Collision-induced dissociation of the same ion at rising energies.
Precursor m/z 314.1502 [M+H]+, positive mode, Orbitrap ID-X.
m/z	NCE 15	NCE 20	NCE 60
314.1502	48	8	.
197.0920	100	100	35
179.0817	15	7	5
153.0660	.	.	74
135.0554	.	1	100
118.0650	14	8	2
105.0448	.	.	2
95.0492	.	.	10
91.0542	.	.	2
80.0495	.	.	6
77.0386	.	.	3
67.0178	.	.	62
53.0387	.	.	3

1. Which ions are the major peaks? 179.0817 C9H11N2O2+, 153.0660 C7H9N2O2+, 135.0554 C7H7N2O+, 118.0650 C8H8N+
2. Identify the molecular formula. C17H19N3O3
3. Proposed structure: CC1Cc2c(C(=O)N3Cc4ccccc4CO3)n[nH]c2C(C)O1
